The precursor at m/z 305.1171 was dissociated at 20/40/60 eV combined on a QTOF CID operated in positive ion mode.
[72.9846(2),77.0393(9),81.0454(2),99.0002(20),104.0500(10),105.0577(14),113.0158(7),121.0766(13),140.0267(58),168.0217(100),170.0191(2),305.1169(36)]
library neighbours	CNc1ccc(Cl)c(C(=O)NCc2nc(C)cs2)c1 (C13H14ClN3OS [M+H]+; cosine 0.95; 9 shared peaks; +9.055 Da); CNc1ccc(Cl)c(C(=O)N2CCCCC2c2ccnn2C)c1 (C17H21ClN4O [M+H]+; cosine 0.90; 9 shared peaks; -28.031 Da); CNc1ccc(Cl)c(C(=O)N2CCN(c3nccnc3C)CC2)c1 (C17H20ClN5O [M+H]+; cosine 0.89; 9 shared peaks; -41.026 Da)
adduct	[M+H]+
formula	C15H17ClN4O
diagnostic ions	77.0393 = phenyl
smiles	CNc1ccc(Cl)c(C(=O)N2CCCC2c2ccn[nH]2)c1
